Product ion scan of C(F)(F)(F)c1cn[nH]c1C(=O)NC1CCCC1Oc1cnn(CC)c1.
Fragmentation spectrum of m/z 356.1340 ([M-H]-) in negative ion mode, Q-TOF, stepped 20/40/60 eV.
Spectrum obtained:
88.001,23
108.007,21
111.056,5
135.018,30
138.011,7
204.058,4
224.064,4
244.070,28
356.135,100
Collision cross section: 176.8
